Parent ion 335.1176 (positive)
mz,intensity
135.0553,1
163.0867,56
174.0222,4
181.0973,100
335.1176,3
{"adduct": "[M+H]+", "candidate_formulas": "C23H14N2O (-0.9 ppm), C15H18N4O3S (+1.1 ppm), C11H23FO8S (+1.7 ppm), C14H23ClN2O3S (-4.4 ppm); 40 CHNOPSFCl formulas within 5 ppm", "formula": "C15H18N4O3S", "rdbe": "9", "smiles": "CCn1nc(C(=O)Nc2ccnc(S(C)(=O)=O)c2)cc1C1CC1", "name": "5-cyclopropyl-1-ethyl-N-(2-methanesulfonylpyridin-4-yl)-1H-pyrazole-3-carboxamide", "instrument": "Orbitrap ID-X", "collision_energy": "30% (normalized)"}
